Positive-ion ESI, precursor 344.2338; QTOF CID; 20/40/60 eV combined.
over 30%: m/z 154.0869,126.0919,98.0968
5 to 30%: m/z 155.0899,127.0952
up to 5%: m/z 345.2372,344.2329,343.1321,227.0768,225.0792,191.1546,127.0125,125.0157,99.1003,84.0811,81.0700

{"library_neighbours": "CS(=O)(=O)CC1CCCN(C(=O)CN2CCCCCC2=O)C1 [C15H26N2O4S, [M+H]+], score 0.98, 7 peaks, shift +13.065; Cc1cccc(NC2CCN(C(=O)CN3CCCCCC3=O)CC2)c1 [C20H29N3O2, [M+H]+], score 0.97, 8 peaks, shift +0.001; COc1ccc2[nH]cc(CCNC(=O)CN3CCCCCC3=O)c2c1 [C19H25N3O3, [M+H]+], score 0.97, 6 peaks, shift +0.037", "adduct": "[M+H]+", "formula": "C20H29N3O2", "precursor_ion": "C20H30N3O2+", "fragments": "154.0869 C8H12NO2+, 126.0919 C7H12NO+, 98.0968 C6H12N+", "smiles": "Cc1ccccc1NC1CCN(C(=O)CN2CCCCCC2=O)CC1"}
